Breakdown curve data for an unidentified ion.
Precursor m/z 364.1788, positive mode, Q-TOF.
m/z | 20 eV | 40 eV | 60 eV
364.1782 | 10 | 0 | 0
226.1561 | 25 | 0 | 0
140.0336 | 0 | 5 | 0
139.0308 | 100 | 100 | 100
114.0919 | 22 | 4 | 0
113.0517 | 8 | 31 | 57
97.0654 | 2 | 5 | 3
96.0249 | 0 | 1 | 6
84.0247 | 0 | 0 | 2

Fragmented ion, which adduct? [M+H]+. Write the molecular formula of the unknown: C17H22FN5O3. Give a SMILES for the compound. CC(C)c1noc(C(NC(=O)Nc2ccncc2F)C2CCOCC2)n1. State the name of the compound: 3-(3-fluoropyridin-4-yl)-1-[(oxan-4-yl)[3-(propan-2-yl)-1,2,4-oxadiazol-5-yl]methyl]urea.
